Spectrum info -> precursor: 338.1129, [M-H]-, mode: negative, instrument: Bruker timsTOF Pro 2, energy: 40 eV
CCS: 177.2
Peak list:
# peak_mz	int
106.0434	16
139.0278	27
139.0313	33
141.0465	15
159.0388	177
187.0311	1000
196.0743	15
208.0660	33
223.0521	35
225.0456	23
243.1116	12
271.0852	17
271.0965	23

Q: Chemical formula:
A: C16H16F3N3O2
Q: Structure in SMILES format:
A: O=C(Nc1cnn(-c2ccccc2)c1C(F)(F)F)C1CCCOC1
